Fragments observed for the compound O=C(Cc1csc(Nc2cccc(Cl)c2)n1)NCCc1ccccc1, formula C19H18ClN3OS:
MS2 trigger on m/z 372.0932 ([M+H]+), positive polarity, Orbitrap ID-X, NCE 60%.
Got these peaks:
# weak, ≤ 5 %
70.9949; 88.0214; 103.0540; 153.0211; 179.0369; 187.0323
# medium, 5–30 %
79.0541; 225.0248; 251.0040
# strong, > 30 %
105.0697; 188.0402; 223.0090
